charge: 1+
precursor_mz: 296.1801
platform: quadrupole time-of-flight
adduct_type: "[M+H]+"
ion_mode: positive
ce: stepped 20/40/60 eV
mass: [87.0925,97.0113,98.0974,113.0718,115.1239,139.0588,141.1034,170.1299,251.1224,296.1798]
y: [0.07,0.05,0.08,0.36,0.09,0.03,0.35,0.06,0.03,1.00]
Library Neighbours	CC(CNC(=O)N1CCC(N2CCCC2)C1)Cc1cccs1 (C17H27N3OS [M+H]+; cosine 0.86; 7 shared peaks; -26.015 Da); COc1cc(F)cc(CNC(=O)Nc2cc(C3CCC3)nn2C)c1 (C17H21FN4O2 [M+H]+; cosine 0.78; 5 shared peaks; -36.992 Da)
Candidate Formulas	C13H30NO2PS (-2.2 ppm), C15H25N3OS (+3.4 ppm), C17H23F2NO (-6.6 ppm), C12H29N3OS2 (-8.1 ppm); 16 CHNOPSFCl formulas within 10 ppm
Formula	C15H25N3OS
Fragments	170.1299 C8H16N3O+, 141.1034 C7H13N2O+, 115.1239 C6H15N2+, 113.0718 C5H9N2O+, 98.0974 C6H12N+, 87.0925 C4H11N2+
Name	3-(dimethylamino)-N-[2-methyl-2-(thiophen-2-yl)propyl]pyrrolidine-1-carboxamide
Smiles	CN(C)C1CCN(C(=O)NCC(C)(C)c2cccs2)C1
